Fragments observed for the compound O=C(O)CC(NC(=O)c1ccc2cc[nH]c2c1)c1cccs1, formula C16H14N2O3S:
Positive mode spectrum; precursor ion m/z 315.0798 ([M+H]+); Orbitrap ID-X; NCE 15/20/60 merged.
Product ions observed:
strong (>30%): 161.0707 144.0442 113.0059 118.0654
medium (5-30%): 155.0157 85.0109 134.0607 144.0561 116.0500
weak (<5%): 91.0546 111.0267
